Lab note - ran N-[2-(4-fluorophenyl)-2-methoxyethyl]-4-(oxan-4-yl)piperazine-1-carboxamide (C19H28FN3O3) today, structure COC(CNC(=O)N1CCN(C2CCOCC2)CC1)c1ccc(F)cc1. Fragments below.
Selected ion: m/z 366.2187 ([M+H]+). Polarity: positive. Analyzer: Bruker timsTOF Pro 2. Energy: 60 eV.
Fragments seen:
Major (30-100%) | 87.0925 [C4H11N2+], 99.0923 [C5H11N2+], 171.1497 [C9H19N2O+]
Moderate (5-30%) | 67.0551 [C5H7+], 70.0660 [C4H8N+], 85.0767 [C4H9N2+], 146.0408 [C9H5FN+], 153.1026 [C8H13N2O+]
